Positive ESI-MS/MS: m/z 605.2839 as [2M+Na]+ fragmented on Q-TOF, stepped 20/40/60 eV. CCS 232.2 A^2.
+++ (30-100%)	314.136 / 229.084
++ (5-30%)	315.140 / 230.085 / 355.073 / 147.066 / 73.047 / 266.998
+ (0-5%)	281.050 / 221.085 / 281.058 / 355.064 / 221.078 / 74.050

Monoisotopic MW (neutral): 291.1471. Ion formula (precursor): C32H42N2NaO8+. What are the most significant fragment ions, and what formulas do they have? 314.136 C16H21NNaO4+. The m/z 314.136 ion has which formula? C16H21NNaO4+. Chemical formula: C16H21NO4. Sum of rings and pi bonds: 7. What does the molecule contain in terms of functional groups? carboxylic acid; amide; methoxy; benzene ring. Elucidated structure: COc1cc(C2(C(=O)N(C)C(C)C(=O)O)CC2)ccc1C.
